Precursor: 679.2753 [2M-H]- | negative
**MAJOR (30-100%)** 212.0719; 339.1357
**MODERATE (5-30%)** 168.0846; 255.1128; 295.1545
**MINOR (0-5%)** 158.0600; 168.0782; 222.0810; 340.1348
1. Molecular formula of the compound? C19H20N2O4
2. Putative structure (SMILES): O=C(O)CC1CN(C(=O)c2ccccc2Nc2ccccc2)CCO1
3. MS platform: Bruker timsTOF Pro 2
4. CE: 20/40/60 eV combined
5. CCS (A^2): 247.2
